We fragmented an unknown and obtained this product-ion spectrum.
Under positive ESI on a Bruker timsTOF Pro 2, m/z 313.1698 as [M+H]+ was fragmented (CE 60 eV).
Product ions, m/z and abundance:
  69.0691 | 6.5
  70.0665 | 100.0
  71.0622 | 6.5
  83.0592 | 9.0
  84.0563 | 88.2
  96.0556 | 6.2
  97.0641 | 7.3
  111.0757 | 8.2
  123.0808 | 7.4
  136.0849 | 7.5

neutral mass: 312.1620
precursor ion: C14H25N4O2S+
fragments: 96.0556 C4H6N3+, 84.0563 C3H6N3+, 70.0665 C4H8N+, 69.0691 C5H9+
diagnostic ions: 70.0665 = pyrrolinium (proline/pyrrolidine immonium)
formula: C14H24N4O2S
rdbe: 5
groups: sulfonamide, pyrrolidine
smiles: Cn1cnnc1C1CCCN1S(=O)(=O)CCC1CCCC1
name: 3-[1-(2-cyclopentylethanesulfonyl)pyrrolidin-2-yl]-4-methyl-4H-1,2,4-triazole
